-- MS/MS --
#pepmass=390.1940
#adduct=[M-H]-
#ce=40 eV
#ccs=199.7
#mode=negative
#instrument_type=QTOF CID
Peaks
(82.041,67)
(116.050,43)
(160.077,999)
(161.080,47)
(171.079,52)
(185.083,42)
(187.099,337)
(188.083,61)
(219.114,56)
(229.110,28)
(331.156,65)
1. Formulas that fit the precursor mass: C22H25N5O2 (+1.2 ppm), C14H26F5N5O2 (+1.6 ppm), C13H32F2N5O2PS (+7.8 ppm), C20H35Cl2NO2 (-8.2 ppm), C12H28F3N7O2S (+9.1 ppm); 64 CHNOPSFCl formulas within 10 ppm
2. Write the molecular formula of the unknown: C22H25N5O2
3. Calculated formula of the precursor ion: C22H24N5O2-
4. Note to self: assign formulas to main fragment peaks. 331.156 C20H19N4O-, 219.114 C12H15N2O2-, 187.099 C10H11N4-, 160.077 C10H10NO-, 82.041 C3H4N3-
5. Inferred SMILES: CC(=O)NC(CC(=O)NC(c1ccccc1)c1n[nH]c(C)n1)c1ccc(C)cc1
